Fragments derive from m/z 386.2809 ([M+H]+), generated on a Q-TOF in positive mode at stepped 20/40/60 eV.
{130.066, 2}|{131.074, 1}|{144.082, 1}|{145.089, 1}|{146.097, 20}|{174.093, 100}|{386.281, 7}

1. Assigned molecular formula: C23H35N3O2
2. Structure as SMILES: CN1C(=O)CCc2cc(CN3CCC(CCCN4CCOCC4)CC3)ccc21
